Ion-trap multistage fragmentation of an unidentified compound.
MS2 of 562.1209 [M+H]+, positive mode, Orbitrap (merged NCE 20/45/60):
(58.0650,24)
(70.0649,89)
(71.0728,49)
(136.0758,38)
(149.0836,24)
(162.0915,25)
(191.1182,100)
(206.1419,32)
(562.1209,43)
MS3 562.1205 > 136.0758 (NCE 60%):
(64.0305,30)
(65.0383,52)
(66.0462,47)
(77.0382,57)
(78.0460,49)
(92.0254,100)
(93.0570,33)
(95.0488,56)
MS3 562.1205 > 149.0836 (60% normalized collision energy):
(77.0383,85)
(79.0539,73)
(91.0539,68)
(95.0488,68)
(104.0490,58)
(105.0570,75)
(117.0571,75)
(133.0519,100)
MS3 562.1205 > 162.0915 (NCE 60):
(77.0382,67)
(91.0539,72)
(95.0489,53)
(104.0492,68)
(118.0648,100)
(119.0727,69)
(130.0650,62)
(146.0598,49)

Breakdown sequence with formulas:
C23H29BrN7O3S+ -(C15H19BrN6O2S)-> C8H10NO+
C23H29BrN7O3S+ -(C14H18BrN6O2S)-> C9H11NO+
C23H29BrN7O3S+ -(C13H17BrN6O2S)-> C10H12NO+
Q: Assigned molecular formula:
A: C23H28BrN7O3S
Q: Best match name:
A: ALK inhibitor 1
Q: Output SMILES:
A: CNS(=O)(=O)c1ccccc1Nc1nc(Nc2ccc(N3CCN(C)CC3)cc2OC)ncc1Br
